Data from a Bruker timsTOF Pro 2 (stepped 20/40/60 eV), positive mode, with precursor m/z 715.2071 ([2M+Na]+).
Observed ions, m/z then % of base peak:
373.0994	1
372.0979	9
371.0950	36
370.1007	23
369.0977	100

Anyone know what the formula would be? C18H19ClN2O3. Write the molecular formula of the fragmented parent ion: C36H38Cl2N4NaO6+. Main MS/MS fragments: 369.0977 C18H19ClN2NaO3+.
